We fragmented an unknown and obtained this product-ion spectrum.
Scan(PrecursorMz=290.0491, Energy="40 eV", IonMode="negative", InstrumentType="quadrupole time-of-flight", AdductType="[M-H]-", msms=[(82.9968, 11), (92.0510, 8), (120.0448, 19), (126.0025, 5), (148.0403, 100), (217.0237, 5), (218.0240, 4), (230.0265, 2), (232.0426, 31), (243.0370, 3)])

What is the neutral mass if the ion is [M-H]-? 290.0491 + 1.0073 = 291.0564 Da.
The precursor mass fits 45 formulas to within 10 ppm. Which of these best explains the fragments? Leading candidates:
C14H13NO4S -0.5 ppm, 98%
C9H14ClN5O2S +2.4 ppm, 98%
C8H14N5O3PS +3.0 ppm, 98%
C11H14FNO5S -4.5 ppm, 98%
C7H10F5N5S -4.6 ppm, 98%
Coverage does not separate C14H13NO4S from C7H10F5N5S; the formula is C14H13NO4S (-0.5 ppm, RDBE 9).
Top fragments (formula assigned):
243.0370 C13H9NO2S-, loss of CH3O2
232.0426 C12H10NO2S-, loss of C2H2O2
148.0403 C8H6NO2-, loss of C6H6O2S
126.0025 C5H4NOS-, loss of C9H8O3
120.0448 C7H6NO-, loss of C7H6O3S
92.0510 C6H6N-, loss of C8H6O4S
82.9968 C4H3S-, loss of C10H9NO4
Candidate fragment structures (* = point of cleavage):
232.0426 *Oc1ccc(NC(=O)c2cccs2)c(C)c1
148.0403 *Oc1ccc(NC(*)=O)c(C)c1
126.0025 *NC(=O)c1cccs1
120.0448 *Nc1ccc(O*)cc1C
With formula C14H13NO4S, the structure that explains the spectrum is Cc1cc(OCC(=O)O)ccc1NC(=O)c1cccs1.
